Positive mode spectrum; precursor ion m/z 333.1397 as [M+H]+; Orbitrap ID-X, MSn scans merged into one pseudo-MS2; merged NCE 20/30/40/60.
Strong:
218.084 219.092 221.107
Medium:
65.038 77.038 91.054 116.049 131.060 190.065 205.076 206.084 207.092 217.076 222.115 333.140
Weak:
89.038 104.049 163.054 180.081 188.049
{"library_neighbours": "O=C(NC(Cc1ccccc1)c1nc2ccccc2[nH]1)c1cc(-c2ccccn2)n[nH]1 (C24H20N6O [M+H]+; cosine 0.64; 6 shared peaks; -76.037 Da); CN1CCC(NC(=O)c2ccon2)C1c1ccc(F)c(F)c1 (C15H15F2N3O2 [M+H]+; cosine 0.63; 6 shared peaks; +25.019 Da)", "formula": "C21H17FN2O", "fragments": "221.107 C15H13N2+, 219.092 C15H11N2+, 218.084 C15H10N2+", "diagnostic_ions": "91.054 = benzyl/tropylium", "smiles": "Fc1ccc(OCc2nc3ccccc3n2Cc2ccccc2)cc1"}
